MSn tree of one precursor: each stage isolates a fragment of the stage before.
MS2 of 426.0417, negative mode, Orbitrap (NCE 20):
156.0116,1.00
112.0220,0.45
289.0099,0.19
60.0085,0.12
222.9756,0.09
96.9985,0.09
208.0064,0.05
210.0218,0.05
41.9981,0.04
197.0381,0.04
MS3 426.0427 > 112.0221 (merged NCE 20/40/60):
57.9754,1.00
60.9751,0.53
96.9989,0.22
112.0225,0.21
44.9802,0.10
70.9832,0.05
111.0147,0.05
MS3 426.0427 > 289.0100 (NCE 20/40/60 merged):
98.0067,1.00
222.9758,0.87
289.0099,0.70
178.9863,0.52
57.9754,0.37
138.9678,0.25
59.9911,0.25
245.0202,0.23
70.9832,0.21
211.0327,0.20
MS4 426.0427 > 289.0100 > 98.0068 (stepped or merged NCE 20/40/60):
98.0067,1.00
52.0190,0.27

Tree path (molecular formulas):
C16H16N3O7S2- -(C11H10N2O7S)-> C5H6NS-
{"adduct": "[M-H]-", "formula": "C16H17N3O7S2", "class": "Organoheterocyclic compounds > Lactams > Beta lactams", "smiles": "COC1(NC(=O)Cc2cccs2)C(=O)N2C(C(=O)O)=C(COC(N)=O)CSC21", "name": "cefoxitin"}
